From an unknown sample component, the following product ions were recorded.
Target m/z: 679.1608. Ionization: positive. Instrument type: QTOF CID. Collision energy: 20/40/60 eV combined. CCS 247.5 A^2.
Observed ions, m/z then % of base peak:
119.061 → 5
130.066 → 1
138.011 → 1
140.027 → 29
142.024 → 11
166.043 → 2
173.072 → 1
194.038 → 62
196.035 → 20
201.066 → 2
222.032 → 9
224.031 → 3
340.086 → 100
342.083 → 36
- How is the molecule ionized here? [2M+H]+
- Provide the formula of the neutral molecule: C18H14ClN3O2
- Which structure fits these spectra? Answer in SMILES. O=C1CC(c2nc(-c3ccccc3)no2)CN1c1ccccc1Cl
- Compound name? 1-(2-chlorophenyl)-4-(3-phenyl-1,2,4-oxadiazol-5-yl)pyrrolidin-2-one
